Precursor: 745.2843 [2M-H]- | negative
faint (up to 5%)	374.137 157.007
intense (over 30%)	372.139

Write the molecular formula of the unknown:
C19H23N3O3S
Annotated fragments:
157.007 C5H5N2O2S-
Structure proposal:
CC1(C)CCc2ccccc2C(NC(=O)c2ccnc(S(N)(=O)=O)c2)C1
Instrument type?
Bruker timsTOF Pro 2
Energy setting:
40 eV
Collision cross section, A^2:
270.2
